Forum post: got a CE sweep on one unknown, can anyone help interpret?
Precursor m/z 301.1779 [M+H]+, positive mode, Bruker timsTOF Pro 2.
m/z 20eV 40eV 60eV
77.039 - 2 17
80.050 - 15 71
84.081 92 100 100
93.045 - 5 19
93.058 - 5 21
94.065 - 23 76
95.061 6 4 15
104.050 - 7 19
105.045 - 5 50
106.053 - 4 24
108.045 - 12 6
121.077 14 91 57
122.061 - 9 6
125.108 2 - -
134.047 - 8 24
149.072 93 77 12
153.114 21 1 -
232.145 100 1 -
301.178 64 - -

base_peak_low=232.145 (C13H18N3O+); base_peak_high=84.081 (C5H10N+)
fragments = 232.145 C13H18N3O+, 153.114 C7H13N4+, 149.072 C8H9N2O+, 121.077 C7H9N2+, 108.045 C6H6NO+, 106.053 C6H6N2+, 105.045 C6H5N2+, 104.050 C7H6N+
formula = C15H20N6O
smiles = Cn1cc(C2CC2C(=O)N2CCCC(n3ccnn3)C2)cn1
